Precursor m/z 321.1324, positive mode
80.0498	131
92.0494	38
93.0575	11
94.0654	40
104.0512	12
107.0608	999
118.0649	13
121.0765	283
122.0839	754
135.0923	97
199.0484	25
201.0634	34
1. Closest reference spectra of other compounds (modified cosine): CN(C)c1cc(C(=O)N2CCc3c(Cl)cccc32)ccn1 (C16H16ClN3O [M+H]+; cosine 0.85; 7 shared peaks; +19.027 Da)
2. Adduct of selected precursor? [M+H]+
3. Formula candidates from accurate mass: C16H15F3N4 (+0.8 ppm), C9H23F2N4O2PS (+1.2 ppm), C13H17ClN8 (-4.2 ppm), C12H21ClF4N2O (-8.5 ppm); 55 CHNOPSFCl formulas within 10 ppm
4. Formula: C16H15F3N4
5. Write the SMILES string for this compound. CN(Cc1ccncc1)Cc1nc2cc(C(F)(F)F)ccc2[nH]1
6. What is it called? methyl[(pyridin-4-yl)methyl]{[5-(trifluoromethyl)-1H-1,3-benzodiazol-2-yl]methyl}amine
7. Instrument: Bruker timsTOF Pro 2
8. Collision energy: 40 eV
9. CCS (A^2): 165.9
